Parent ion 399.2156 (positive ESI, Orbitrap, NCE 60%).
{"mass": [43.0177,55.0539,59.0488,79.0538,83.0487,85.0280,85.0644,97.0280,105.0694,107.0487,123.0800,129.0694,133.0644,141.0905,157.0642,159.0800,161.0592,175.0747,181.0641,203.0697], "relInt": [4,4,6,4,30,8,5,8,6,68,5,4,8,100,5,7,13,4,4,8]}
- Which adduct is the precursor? [M+H]+
- Assigned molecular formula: C24H30O5
- Canonical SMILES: COc1ccccc1C1C2=C(CC(C)(C)CC2=O)OC2(O)CC(C)(C)CC(=O)C12
